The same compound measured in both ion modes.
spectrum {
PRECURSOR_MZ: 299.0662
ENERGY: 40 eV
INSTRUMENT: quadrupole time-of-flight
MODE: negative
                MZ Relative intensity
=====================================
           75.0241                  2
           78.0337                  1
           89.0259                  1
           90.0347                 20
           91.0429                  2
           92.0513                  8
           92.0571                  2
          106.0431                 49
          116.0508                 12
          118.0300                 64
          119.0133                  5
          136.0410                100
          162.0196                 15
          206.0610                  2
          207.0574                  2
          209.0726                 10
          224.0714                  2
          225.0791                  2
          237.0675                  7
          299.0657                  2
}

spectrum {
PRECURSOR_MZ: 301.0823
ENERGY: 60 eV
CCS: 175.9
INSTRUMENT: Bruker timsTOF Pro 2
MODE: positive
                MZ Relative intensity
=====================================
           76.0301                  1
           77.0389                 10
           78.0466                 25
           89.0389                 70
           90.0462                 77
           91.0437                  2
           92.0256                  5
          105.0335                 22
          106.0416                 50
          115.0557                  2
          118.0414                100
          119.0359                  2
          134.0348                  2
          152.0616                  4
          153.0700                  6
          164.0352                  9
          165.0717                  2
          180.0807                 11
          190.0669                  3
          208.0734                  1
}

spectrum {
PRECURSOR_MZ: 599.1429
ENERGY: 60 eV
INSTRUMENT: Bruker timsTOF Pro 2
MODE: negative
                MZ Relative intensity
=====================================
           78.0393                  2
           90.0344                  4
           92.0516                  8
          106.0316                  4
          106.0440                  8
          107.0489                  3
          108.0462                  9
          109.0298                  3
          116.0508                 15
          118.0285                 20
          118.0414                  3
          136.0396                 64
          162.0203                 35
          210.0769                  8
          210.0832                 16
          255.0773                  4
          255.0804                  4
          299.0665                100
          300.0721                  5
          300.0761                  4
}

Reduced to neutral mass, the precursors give 300.0735 from 299.0662 as [M-H]-; 300.0750 from 301.0823 as [M+H]+; 300.0751 from 599.1429 as [2M-H]-.
Q: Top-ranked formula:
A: C15H12N2O5
Q: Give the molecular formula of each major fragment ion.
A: from the [2M-H]- precursor, 299.0665 C15H11N2O5-; 162.0203 C8H4NO3-; 136.0396 C7H6NO2-; 118.0285 C7H4NO-; 116.0508 C8H6N-
Q: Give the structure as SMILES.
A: Cc1cc(C(=O)Nc2cccc(C(=O)O)c2)ccc1[N+](=O)[O-]
